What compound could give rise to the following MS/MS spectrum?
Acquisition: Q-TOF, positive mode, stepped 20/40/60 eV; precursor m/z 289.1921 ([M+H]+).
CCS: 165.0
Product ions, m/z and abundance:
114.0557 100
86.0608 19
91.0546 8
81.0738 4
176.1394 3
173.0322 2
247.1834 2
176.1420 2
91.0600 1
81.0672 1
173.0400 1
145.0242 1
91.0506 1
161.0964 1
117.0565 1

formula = C17H24N2O2
smiles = CC(=O)N(C)CC(=O)NCC1(Cc2ccccc2)CCC1
